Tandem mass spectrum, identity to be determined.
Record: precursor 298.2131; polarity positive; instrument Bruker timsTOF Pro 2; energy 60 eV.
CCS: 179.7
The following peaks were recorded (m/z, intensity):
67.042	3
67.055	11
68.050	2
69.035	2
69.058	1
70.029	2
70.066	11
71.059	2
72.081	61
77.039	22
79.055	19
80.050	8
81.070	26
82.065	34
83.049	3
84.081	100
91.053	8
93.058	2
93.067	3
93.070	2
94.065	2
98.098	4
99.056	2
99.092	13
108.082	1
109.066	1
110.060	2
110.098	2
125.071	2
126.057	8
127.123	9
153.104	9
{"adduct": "[M+H]+", "formula": "C15H27N3O3", "smiles": "O=C(NCCC1(O)CCOCC1)N1CCN2CCC1CC2"}
